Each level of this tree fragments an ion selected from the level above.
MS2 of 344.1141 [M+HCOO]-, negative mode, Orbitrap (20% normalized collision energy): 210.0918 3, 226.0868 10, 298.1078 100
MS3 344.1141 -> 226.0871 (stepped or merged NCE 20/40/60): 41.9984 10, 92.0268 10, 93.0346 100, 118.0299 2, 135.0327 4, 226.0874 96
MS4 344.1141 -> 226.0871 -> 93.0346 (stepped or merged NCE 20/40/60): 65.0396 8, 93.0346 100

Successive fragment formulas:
C18H18NO6- -(C4H6O4)-> C14H12NO2- -(C8H7NO)-> C6H5O-
Question: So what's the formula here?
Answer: C17H17NO4
Question: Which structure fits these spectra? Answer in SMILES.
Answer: CCOc1ccc(C(=O)NCc2cccc(C(=O)O)c2)cc1
